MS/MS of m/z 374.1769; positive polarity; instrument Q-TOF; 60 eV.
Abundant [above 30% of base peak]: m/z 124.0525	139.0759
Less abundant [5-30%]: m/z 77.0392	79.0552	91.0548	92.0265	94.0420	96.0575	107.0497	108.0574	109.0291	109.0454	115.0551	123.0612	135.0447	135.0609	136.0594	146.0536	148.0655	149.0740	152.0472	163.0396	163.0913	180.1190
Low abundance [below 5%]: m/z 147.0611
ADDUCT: [M+H]+
NEUTRAL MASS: 373.1689
PRECURSOR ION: C21H25FNO4+
FRAGMENTS: 139.0759 C8H11O2+, 135.0609 C9H8F+, 108.0574 C7H8O+, 107.0497 C7H7O+, 96.0575 C6H8O+
DIAGNOSTIC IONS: 109.0454 = fluorobenzyl; 91.0548 = benzyl/tropylium
FORMULA: C21H24FNO4
RDBE: 10
GROUPS: carboxylic acid; methoxy; tertiary amine; benzene ring; aryl fluoride
NAME: 2-(3,5-dimethoxyphenyl)-2-(8-fluoro-1-methyl-2,3,4,5-tetrahydro-1H-3-benzazepin-3-yl)acetic acid
SMILES: COc1cc(OC)cc(C(C(=O)O)N2CCc3ccc(F)cc3C(C)C2)c1
